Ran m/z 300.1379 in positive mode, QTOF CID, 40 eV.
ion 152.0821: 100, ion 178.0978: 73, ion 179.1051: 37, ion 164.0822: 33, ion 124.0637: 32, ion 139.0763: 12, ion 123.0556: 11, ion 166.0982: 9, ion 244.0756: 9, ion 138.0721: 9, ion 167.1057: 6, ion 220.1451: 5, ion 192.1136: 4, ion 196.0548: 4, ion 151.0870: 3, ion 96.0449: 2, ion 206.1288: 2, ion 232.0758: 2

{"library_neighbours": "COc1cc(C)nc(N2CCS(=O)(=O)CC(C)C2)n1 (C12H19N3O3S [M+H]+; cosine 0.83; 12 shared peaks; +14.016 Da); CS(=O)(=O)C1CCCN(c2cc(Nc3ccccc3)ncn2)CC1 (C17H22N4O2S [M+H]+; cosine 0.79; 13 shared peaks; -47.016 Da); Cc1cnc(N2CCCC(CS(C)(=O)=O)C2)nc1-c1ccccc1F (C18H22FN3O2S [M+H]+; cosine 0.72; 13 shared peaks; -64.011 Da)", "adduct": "[M+H]+", "candidate_formulas": "C13H21N3O3S (+0.9 ppm), C10H19F2N3O5 (+4.5 ppm), C15H22ClNO3 (+6.0 ppm), C9H23ClN5O2P (+9.5 ppm); 32 CHNOPSFCl formulas within 10 ppm", "formula": "C13H21N3O3S", "fragments": "178.0978 C9H12N3O+, 164.0822 C8H10N3O+, 152.0821 C7H10N3O+", "smiles": "COc1cc(C)nc(N2CCC(C)(C)S(=O)(=O)CC2)n1", "name": "4-(4-methoxy-6-methylpyrimidin-2-yl)-7,7-dimethyl-1lambda6,4-thiazepane-1,1-dione"}
